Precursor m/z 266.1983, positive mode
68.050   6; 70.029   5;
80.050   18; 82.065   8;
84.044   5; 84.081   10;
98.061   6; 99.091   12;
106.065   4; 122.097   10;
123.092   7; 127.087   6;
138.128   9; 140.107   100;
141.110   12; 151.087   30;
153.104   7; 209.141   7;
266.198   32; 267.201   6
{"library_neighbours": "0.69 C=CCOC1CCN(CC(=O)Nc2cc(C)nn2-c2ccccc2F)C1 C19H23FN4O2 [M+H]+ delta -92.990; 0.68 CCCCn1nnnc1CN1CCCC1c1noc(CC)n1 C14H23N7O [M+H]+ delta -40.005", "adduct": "[M+H]+", "neutral_mass": "265.1903", "formula": "C13H23N5O", "fragments": "209.141 C10H17N4O+; 151.087 C8H11N2O+; 123.092 C7H11N2+; 99.091 C5H11N2+; 98.061 C5H8NO+; 84.081 C5H10N+; 82.065 C5H8N+; 80.050 C5H6N+", "rdbe": "5", "smiles": "CC(C)CCn1cc(C(=O)N2CCNC(C)C2)nn1", "instrument": "Bruker timsTOF Pro 2", "collision_energy": "20/40/60 eV combined", "ccs": "174.2"}
